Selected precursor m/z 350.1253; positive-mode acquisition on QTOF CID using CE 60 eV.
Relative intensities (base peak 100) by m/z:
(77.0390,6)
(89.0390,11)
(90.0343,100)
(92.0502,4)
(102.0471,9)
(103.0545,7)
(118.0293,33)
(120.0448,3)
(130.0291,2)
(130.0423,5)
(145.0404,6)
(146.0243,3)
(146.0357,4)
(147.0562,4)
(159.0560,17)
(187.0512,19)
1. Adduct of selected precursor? [M+H]+
2. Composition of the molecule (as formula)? C18H15N5O3
3. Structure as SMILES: Cc1nnc(-c2ccc(C(=O)Nc3ncnc4oc(C)c(C)c34)cc2)o1
4. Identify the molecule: N-{5,6-dimethylfuro[2,3-d]pyrimidin-4-yl}-4-(5-methyl-1,3,4-oxadiazol-2-yl)benzamide
